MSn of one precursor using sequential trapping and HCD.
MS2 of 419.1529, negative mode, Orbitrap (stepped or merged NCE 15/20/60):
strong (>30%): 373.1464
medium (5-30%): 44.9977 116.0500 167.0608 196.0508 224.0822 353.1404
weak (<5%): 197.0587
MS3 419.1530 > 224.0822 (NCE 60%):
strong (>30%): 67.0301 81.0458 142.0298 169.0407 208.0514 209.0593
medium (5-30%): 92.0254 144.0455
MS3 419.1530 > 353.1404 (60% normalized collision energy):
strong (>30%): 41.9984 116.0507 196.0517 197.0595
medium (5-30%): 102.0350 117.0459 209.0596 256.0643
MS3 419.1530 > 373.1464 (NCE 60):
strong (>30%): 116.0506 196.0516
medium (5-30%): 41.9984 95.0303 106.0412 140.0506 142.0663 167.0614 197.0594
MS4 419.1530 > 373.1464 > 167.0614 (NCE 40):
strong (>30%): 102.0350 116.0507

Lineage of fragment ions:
C23H20FN4O3- -(C10H10FNO2)-> C13H10N3O-
C23H20FN4O3- -(CH3FO2)-> C22H17N4O-
C23H20FN4O3- -(CH2O2)-> C22H18FN4O- -(C11H11FN2O)-> C11H7N2-
Question: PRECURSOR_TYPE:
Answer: [M+HCOO]-
Question: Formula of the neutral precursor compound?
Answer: C22H19FN4O
Question: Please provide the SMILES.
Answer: Cn1ccnc1C(NC(=O)C1CC1c1ccc(C#N)cc1)c1ccccc1F
